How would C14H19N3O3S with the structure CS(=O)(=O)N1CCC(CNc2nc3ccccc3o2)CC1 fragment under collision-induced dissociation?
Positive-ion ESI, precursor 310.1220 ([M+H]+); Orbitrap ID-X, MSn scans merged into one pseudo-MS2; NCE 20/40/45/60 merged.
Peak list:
310.1221 100 C14H20N3O3S+
176.0741 67 C7H14NO2S+
98.0963 32 C6H12N+
69.0697 16 C5H9+
96.0807 10 C6H10N+
97.0885 9 C6H11N+
108.0113 9 C2H6NO2S+
135.0552 9 C7H7N2O+
122.0270 6 C3H8NO2S+
82.0650 4 C5H8N+
56.0494 3 C3H6N+
44.0494 3 C2H6N+
